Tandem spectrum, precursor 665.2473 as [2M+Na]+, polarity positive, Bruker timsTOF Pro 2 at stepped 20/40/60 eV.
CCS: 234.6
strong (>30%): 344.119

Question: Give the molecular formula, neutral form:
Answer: C16H17F2N3O2
